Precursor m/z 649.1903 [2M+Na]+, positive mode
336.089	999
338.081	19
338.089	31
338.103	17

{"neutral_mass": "313.0997", "formula": "C15H15N5OS", "fragments": "336.089 C15H15N5NaOS+", "instrument": "Bruker timsTOF Pro 2", "collision_energy": "20 eV", "ccs": "236.4"}
